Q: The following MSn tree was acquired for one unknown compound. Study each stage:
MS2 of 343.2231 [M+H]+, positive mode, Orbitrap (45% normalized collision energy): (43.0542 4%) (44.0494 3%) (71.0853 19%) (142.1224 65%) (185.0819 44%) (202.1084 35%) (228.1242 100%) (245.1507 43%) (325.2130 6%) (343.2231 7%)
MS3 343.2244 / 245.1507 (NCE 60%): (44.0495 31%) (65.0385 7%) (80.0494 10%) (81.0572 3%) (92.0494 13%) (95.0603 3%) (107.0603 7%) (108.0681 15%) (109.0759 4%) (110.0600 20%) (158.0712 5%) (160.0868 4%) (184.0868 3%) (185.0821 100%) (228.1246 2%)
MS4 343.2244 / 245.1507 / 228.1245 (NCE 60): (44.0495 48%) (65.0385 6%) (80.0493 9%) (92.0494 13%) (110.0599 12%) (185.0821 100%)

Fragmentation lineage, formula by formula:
C18H27N6O+, minus C6H10O gives C12H17N6+, minus H3N gives C12H14N5+
- Neutral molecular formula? C18H26N6O
- SMILES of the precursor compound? CCC(CC)C(=O)NCCNc1ccc(Nc2cccc(C)n2)nn1
